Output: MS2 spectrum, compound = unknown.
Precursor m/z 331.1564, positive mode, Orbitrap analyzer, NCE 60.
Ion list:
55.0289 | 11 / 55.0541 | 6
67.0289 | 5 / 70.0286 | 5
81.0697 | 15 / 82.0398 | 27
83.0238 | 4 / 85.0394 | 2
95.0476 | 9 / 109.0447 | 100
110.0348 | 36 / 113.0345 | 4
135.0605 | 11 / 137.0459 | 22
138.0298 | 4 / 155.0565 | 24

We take [M+H]+, so the intact neutral weighs 331.1564 - 1.0073 = 330.1491 Da.
Accurate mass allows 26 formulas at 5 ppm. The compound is C17H19FN4O2 (-0.2 ppm, 10 rings plus double bonds).
Interpretation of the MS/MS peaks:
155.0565 C5H7N4O2+, loss of C12H13F
137.0459 C5H5N4O+, loss of C12H15FO
135.0605 C9H8F+, loss of C8H12N4O2
110.0348 C4H4N3O+, loss of C13H16FNO
109.0447 C7H6F+, loss of C10H14N4O2; fluorobenzyl
95.0476 C4H5N3+, loss of C13H15FNO2
81.0697 C6H9+, loss of C11H11FN4O2
Cleaved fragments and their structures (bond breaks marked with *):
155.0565 *Nc1ncc(C(=O)NO)cn1
137.0459 *NC(=O)c1cnc(N*)nc1
95.0476 *Nc1ncc(*)cn1
81.0697 *C1(*)CCCCC1
Structure: O=C(NO)c1cnc(NC2(c3cccc(F)c3)CCCCC2)nc1 (C17H19FN4O2).
